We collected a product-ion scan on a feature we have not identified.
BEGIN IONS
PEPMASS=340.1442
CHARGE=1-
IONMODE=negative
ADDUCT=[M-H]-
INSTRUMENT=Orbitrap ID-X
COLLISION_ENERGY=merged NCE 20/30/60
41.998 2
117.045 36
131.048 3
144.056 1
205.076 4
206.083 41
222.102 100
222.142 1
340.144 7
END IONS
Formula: C22H19N3O
Smiles: O=C(Cc1ccccc1)NC(c1ccccc1)c1nc2ccccc2[nH]1
Name: N-[1H-benzimidazol-2-yl(phenyl)methyl]-2-phenylacetamide
